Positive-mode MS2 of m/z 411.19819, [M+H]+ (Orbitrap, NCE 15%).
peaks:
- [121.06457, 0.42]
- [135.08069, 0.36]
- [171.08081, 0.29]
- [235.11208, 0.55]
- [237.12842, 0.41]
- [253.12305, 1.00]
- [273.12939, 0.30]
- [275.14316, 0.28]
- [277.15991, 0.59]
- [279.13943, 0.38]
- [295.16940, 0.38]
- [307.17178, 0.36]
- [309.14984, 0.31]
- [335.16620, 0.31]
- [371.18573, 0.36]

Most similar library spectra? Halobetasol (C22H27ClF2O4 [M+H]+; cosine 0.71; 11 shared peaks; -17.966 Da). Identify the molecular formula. C22H28F2O5. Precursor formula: C22H29F2O5+. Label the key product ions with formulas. 371.18573 C22H27O5+, 307.17178 C15H25F2O4+, 279.13943 C16H20FO3+, 277.15991 C17H22FO2+, 253.12305 C14H18FO3+, 237.12842 C14H18FO2+, 135.08069 C9H11O+, 121.06457 C8H9O+. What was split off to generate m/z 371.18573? F2H2. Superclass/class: Steroids and steroid derivatives / Hydroxysteroids. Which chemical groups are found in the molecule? ketone; alcohol; steroid-type tetracycle. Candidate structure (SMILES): CC1CC2C3CC(F)C4=CC(=O)C=CC4(C)C3(F)C(O)CC2(C)C1(O)C(=O)CO.
